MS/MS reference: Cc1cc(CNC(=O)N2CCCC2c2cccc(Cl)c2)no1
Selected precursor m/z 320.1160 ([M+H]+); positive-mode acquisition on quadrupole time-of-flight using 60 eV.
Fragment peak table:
s above 30% of base peak:
129.070	125.016	130.078	115.055	128.062
m 5-30%:
127.054	165.047
